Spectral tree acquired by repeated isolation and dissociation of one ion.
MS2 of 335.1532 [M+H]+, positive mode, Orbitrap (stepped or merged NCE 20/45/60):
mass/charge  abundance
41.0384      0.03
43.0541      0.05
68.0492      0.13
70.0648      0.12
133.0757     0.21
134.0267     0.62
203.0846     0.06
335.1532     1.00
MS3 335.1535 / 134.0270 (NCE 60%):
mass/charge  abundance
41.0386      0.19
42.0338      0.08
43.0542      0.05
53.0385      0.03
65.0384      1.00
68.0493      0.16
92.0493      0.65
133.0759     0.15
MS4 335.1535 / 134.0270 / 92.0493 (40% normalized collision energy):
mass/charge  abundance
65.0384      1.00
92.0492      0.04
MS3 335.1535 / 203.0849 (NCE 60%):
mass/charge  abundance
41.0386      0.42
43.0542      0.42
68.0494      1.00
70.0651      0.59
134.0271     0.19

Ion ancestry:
C16H23N4O2S+, minus C12H15N3 gives C4H8NO2S+
C16H23N4O2S+, minus C8H8N2 gives C8H15N2O2S+
Anyone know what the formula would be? C16H22N4O2S. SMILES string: Cc1nc2ccccc2n1C1CCN(S(=O)(=O)N2CCCC2)C1.
